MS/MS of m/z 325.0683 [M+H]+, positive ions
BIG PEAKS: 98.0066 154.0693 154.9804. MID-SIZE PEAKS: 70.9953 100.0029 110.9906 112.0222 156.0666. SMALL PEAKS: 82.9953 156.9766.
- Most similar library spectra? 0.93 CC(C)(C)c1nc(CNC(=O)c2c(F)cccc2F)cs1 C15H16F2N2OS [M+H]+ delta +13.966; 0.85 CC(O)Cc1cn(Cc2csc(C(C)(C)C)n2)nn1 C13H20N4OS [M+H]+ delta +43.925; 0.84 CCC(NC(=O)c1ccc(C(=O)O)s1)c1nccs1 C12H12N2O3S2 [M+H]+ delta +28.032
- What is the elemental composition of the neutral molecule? C14H16N2O3S2
- Top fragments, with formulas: 154.9804 C6H3O3S+; 154.0693 C8H12NS+; 98.0066 C4H4NS+
- What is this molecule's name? 5-{[(2-tert-butyl-1,3-thiazol-4-yl)methyl]carbamoyl}thiophene-2-carboxylic acid
- Assigned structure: CC(C)(C)c1nc(CNC(=O)c2ccc(C(=O)O)s2)cs1
- Which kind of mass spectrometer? Bruker timsTOF Pro 2
- CE: 40 eV
- CCS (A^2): 176.4
